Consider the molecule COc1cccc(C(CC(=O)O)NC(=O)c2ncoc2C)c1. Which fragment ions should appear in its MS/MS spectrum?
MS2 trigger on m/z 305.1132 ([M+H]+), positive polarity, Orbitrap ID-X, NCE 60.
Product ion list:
> 30 %:
109.0649 128.0345
5–30 %:
68.0131 94.0414 95.0493 110.0238 137.0601
≤ 5 %:
43.0179 79.0542
